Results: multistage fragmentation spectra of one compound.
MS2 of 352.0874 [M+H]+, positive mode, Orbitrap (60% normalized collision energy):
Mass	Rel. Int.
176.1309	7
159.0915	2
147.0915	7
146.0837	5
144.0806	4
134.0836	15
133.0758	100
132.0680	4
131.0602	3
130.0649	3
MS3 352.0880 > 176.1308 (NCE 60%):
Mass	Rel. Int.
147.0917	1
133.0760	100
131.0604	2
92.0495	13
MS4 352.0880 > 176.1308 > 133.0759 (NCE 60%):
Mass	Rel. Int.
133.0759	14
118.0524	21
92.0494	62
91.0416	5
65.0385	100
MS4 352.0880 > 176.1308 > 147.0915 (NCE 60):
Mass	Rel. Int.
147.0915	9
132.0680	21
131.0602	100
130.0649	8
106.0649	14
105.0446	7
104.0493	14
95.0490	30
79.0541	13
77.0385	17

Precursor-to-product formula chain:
C16H19ClN3O2S+ -(C5H3ClNO2S)-> C11H16N2+ -(C3H7)-> C8H9N2+
C16H19ClN3O2S+ -(C5H3ClNO2S)-> C11H16N2+ -(C2H5)-> C9H11N2+
What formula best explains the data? C16H18ClN3O2S. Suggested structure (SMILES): CC1CN(C)c2ccccc2N(S(=O)(=O)c2cncc(Cl)c2)C1.
